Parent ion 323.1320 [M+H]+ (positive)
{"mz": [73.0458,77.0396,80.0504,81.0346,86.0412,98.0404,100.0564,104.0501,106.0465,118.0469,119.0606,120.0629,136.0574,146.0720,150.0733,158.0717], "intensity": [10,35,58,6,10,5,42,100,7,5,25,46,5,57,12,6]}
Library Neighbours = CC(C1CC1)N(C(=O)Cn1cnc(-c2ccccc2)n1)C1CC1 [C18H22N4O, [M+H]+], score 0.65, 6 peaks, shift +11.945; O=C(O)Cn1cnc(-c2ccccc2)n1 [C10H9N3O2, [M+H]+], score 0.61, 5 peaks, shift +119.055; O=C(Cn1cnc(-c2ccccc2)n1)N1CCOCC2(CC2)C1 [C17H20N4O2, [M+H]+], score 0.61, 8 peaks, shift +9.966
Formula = C15H16F2N4O2
Fragments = 120.0629 C5H8F2N+; 104.0501 C4H7FNO+; 100.0564 C5H7FN+
Smiles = O=C(Cn1cnc(-c2ccccc2)n1)N1CC(F)(F)CC1CO
Instrument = Bruker timsTOF Pro 2
Collision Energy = 60 eV
Ccs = 176.8
